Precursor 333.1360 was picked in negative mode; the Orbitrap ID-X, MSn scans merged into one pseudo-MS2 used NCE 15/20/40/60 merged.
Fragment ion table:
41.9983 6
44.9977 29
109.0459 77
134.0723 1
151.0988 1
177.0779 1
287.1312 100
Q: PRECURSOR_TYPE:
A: [M+HCOO]-
Q: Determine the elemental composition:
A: C15H17FN4O
Q: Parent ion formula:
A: C16H18FN4O3-
Q: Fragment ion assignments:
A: 287.1312 C15H16FN4O-; 109.0459 C7H6F-; 41.9983 CNO-
Q: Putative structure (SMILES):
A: Cc1nc2n(n1)CC(NC(=O)Cc1ccc(F)cc1)CC2
